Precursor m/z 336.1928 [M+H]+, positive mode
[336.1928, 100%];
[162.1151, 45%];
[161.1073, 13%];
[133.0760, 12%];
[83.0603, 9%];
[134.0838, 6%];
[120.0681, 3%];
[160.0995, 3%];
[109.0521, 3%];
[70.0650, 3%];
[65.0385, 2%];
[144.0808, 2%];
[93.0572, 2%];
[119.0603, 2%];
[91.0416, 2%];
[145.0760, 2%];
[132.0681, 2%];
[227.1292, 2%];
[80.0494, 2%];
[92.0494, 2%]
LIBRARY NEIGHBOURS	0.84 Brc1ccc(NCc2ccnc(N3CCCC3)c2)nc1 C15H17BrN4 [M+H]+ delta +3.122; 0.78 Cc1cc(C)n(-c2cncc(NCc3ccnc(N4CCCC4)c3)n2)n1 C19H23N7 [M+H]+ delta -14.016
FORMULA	C18H21N7
FRAGMENTS	162.1151 C10H14N2+, 161.1073 C10H13N2+, 134.0838 C8H10N2+, 133.0760 C8H9N2+, 83.0603 C4H7N2+
DIAGNOSTIC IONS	70.0650 = pyrrolinium (proline/pyrrolidine immonium)
SMILES	Cc1nccn1-c1cc(NCc2ccnc(N3CCCC3)c2)ncn1
INSTRUMENT	Orbitrap ID-X, MSn scans merged into one pseudo-MS2
COLLISION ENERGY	merged NCE 20/40/60
